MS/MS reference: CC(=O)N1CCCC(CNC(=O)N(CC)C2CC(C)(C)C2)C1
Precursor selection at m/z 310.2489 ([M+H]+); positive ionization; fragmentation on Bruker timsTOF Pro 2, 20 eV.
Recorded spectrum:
<83.0856, 11>
<128.1441, 91>
<141.1031, 5>
<183.1136, 100>
<310.2495, 23>
CCS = 180.8
